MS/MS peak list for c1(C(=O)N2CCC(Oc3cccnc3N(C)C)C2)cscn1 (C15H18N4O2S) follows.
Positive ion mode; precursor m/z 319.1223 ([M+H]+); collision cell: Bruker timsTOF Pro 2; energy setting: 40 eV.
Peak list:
83.9900 3
96.0446 8
111.9857 69
123.0553 2
124.0636 42
137.0714 8
139.0871 100
149.0712 7
155.0272 2
163.0873 7
181.0434 10
Ion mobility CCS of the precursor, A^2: 165.9
